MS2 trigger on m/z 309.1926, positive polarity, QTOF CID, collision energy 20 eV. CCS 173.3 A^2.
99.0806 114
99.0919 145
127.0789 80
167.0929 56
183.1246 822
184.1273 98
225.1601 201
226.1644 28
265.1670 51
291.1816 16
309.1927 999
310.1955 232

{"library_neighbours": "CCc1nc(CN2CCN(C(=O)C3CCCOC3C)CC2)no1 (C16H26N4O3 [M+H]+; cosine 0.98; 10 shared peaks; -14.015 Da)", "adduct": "[M+H]+", "formula": "C15H24N4O3", "fragments": "265.1670 C13H21N4O2+; 225.1601 C12H21N2O2+; 183.1246 C8H15N4O+; 167.0929 C7H11N4O+; 99.0919 C5H11N2+; 99.0806 C6H11O+", "smiles": "Cc1nc(CN2CCN(C(=O)C3CCCOC3C)CC2)no1"}
